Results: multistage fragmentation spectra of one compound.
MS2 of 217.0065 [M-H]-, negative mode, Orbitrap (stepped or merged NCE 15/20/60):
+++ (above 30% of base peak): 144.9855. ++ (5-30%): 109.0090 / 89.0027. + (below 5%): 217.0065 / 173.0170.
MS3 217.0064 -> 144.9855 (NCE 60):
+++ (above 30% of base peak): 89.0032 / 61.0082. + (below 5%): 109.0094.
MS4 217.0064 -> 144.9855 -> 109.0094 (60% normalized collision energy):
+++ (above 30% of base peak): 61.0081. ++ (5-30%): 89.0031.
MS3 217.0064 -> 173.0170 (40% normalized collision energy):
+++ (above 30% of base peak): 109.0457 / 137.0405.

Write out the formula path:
C9H7ClFO3- -(FH5O3)-> C9H2Cl- -(ClH)-> C9H-
C9H7ClFO3- -(CO2)-> C8H7ClFO-
What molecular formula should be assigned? C9H8ClFO3
2D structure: CC(Oc1ccc(F)cc1Cl)C(=O)O
Compound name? 2-(2-chloro-4-fluorophenoxy)propanoic acid
